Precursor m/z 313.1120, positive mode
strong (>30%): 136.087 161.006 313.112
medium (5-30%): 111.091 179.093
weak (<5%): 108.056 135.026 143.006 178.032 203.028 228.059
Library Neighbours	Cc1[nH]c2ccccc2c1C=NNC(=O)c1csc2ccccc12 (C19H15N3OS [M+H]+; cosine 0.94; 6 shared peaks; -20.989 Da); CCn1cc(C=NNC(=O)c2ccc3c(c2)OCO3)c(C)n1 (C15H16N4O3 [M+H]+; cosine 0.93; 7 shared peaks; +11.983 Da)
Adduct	[M+H]+
Candidate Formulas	C16H16N4OS (+0.8 ppm), C11H19F2N2O4P (-1.0 ppm), C7H16F4N4O5 (-3.1 ppm); 24 CHNOPSFCl formulas within 5 ppm
Formula	C16H16N4OS
Fragments	179.093 C8H11N4O+, 178.032 C9H8NOS+, 161.006 C9H5OS+, 136.087 C7H10N3+, 111.091 C6H11N2+
Smiles	CCn1ncc(C=NNC(=O)c2csc3ccccc23)c1C
Name	N'-[(E)-(1-ethyl-5-methyl-1H-pyrazol-4-yl)methylidene]-1-benzothiophene-3-carbohydrazide
Instrument	Orbitrap ID-X
Collision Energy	NCE 20%
